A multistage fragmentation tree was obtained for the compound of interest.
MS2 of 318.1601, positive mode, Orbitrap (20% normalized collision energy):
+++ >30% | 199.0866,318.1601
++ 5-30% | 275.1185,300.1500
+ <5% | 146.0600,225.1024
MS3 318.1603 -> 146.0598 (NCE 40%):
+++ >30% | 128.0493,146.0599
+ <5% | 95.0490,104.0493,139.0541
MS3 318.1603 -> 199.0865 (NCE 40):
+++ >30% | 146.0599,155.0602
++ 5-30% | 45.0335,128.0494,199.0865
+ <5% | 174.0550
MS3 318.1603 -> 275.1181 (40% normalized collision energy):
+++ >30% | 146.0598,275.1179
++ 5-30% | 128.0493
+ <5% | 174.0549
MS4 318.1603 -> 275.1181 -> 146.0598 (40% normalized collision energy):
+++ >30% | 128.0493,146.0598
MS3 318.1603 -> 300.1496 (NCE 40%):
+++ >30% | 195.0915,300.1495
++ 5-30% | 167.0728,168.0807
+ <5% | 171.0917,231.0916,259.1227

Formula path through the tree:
C20H20N3O+ -(C11H12N2)-> C9H8NO+
C20H20N3O+ -(C8H9N)-> C12H11N2O+
C20H20N3O+ -(C2H5N)-> C18H15N2O+ -(C9H7N)-> C9H8NO+
C20H20N3O+ -(H2O)-> C20H18N3+
By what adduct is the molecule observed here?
[M+H]+
Elemental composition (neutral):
C20H19N3O
Name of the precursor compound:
2-[(4-phenyl-1-piperazinyl)carbonyl]quinoline
Top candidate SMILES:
O=C(c1ccc2ccccc2n1)N1CCN(c2ccccc2)CC1
